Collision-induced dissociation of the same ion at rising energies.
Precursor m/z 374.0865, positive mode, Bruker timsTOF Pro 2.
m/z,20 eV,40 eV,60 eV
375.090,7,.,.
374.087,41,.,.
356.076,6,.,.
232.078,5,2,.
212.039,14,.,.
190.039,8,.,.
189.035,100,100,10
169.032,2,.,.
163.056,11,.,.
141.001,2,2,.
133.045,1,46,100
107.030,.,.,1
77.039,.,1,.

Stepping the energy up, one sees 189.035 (C11H6FO2+) lose its lead to 133.045 (C9H6F+).
- Which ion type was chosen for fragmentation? [M+H]+
- Neutral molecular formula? C19H16FNO4S
- SMILES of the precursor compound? O=C(NCCS(=O)(=O)c1ccccc1)c1ccc(-c2ccccc2F)o1
